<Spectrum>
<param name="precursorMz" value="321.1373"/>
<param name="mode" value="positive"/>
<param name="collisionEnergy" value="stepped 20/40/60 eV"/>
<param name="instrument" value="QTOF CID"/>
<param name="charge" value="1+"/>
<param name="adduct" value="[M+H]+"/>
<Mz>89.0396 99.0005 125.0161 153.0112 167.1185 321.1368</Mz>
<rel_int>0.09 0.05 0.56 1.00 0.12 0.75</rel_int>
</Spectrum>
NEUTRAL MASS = 320.1292
FRAGMENTS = 167.1185 C9H15N2O+, 153.0112 C8H6ClO+, 125.0161 C7H6Cl+, 89.0396 C7H5+
DIAGNOSTIC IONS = 125.0161 = chlorobenzyl
FORMULA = C17H21ClN2O2
GROUPS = amide; lactam; benzene ring; piperidine; aryl chloride
SMILES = Cc1ccc(C(=O)N2CCC3(CCN(C)C3=O)CC2)cc1Cl
